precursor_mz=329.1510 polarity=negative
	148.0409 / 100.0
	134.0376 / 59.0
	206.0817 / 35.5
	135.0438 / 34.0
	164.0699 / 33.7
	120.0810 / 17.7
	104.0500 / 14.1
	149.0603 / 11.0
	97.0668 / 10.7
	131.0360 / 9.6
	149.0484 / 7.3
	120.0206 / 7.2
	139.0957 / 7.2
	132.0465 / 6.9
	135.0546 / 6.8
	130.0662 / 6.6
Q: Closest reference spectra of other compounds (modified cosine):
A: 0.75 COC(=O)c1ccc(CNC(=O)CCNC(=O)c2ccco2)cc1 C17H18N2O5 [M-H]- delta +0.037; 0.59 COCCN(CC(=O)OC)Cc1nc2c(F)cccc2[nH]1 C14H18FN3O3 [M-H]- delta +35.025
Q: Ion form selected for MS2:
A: [M-H]-
Q: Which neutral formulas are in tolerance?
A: C18H22N2O4 (+1.0 ppm), C19H18N6 (-3.1 ppm), C21H24ClF (+9.8 ppm); 48 CHNOPSFCl formulas within 10 ppm
Q: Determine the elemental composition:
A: C18H22N2O4
Q: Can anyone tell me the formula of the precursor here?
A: C18H21N2O4-
Q: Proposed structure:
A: C(C)(CC(=O)NCc1ccc(C(=O)OC)cc1)c1c(C)noc1C
Q: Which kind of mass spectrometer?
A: Bruker timsTOF Pro 2
Q: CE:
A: 40 eV
Q: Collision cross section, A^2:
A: 186.6
